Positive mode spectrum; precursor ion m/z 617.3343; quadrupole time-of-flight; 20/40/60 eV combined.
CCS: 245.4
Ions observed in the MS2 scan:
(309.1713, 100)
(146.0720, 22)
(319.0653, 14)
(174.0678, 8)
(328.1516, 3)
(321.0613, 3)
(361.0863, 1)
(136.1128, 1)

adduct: [2M+H]+
formula: C18H20N4O
fragments: 309.1713 C18H21N4O+; 174.0678 C9H8N3O+; 146.0720 C8H8N3+
groups: amide; nitrile; benzene ring; pyridine
smiles: Cc1cc(C)c(NC(=O)CN(C)c2ccc(C#N)nc2)c(C)c1
